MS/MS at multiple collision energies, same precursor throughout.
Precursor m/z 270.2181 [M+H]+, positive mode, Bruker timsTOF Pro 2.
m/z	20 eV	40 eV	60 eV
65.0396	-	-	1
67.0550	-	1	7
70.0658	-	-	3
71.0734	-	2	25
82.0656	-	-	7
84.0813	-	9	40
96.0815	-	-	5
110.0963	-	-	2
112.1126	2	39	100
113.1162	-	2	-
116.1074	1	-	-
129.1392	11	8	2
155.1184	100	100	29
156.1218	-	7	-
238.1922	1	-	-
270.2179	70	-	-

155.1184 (C8H15N2O+) dominates at low energy and 112.1126 (C7H14N+) at high energy.
1. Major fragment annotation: 155.1184 C8H15N2O+, 129.1392 C7H17N2+, 112.1126 C7H14N+, 84.0813 C5H10N+, 71.0734 C4H9N+
2. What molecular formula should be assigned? C14H27N3O2
3. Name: 1-[3-(dimethylamino)cyclopentyl]-3-[(1-methoxycyclobutyl)methyl]urea
4. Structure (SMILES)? COC1(CNC(=O)NC2CCC(N(C)C)C2)CCC1
